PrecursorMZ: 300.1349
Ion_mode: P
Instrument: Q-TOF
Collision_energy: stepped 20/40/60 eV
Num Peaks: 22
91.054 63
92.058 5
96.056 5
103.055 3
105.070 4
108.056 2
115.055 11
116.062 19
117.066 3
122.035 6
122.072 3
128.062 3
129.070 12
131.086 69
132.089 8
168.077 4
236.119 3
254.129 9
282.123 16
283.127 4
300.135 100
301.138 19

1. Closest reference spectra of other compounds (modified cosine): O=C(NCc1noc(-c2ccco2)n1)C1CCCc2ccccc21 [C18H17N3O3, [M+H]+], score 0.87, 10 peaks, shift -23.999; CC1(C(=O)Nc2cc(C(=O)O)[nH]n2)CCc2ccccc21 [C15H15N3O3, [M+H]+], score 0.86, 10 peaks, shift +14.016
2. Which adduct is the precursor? [M+H]+
3. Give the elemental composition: C16H17N3O3
4. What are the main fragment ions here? 131.086 C10H11+, 116.062 C9H8+, 91.054 C7H7+
5. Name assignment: 2-{3-[1-(2-methylphenyl)cyclopropaneamido]-1H-pyrazol-1-yl}acetic acid
6. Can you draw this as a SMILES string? Cc1ccccc1C1(C(=O)Nc2ccn(CC(=O)O)n2)CC1
